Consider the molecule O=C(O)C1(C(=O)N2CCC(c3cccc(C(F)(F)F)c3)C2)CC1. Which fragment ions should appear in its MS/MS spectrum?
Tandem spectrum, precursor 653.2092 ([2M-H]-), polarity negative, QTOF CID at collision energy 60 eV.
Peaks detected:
"m/z","RelativeIntensity"
"83.052","3"
"84.047","13"
"110.062","100"
"185.059","62"
"254.080","2"
